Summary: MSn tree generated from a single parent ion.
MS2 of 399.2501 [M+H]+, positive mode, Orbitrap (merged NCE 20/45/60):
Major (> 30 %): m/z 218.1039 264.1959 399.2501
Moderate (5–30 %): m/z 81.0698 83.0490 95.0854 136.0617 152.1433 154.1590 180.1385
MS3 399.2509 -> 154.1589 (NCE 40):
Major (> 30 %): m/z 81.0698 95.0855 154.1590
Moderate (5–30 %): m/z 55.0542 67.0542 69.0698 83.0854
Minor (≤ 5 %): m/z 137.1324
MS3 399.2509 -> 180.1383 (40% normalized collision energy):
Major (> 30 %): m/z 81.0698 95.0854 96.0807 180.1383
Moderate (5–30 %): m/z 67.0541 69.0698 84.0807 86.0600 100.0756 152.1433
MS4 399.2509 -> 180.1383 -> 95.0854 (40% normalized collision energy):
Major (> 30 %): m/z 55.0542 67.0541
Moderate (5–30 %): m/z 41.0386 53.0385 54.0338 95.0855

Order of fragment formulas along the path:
C21H31N6O2+ -(C11H11N5O2)-> C10H20N+
C21H31N6O2+ -(C10H13N5O)-> C11H18NO+ -(C4H7NO)-> C7H11+
- From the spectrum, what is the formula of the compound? C21H30N6O2
- SMILES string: Nc1ncnc2c1ncn2CC1CCC(C(=O)N2CCCC3(CCCCC3)C2)O1
- Record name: rac-9-{[(2R,5S)-5-{2-azaspiro[5.5]undecane-2-carbonyl}oxolan-2-yl]methyl}-9H-purin-6-amine
